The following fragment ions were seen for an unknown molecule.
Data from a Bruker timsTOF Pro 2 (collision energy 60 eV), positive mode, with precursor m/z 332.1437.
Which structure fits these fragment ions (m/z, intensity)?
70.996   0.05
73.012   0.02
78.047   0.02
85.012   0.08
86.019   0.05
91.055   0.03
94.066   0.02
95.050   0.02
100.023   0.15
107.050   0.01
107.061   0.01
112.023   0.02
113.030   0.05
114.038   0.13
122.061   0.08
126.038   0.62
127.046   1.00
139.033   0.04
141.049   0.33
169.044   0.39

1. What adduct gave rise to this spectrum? [M+H]+
2. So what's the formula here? C17H21N3O2S
3. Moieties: urea; benzene ring; thiazole
4. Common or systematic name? 3-[(2,4-dimethyl-1,3-thiazol-5-yl)methyl]-1-{[2-(prop-2-en-1-yloxy)phenyl]methyl}urea
5. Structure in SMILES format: C=CCOc1ccccc1CNC(=O)NCc1sc(C)nc1C
